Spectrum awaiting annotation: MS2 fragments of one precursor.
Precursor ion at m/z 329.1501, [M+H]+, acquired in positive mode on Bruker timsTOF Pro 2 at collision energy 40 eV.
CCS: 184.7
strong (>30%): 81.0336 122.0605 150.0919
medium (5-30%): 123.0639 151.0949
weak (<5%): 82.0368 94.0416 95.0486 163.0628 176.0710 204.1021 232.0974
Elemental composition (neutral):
C18H20N2O4
Elucidated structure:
CCOc1ccc(N2CC(C(=O)NCc3ccco3)CC2=O)cc1
Which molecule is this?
1-(4-ethoxyphenyl)-N-[(furan-2-yl)methyl]-5-oxopyrrolidine-3-carboxamide
